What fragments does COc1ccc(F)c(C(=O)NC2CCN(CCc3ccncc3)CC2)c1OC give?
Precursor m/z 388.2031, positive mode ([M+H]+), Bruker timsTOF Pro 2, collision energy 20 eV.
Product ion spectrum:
TALL [>30%]: 295.146 [C15H20FN2O3+] | MEDIUM [5-30%]: 183.046 [C9H8FO3+] 252.104 [C13H15FNO3+] | SHORT [<5%]: 388.205 [C21H27FN3O3+]
CCS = 189.5
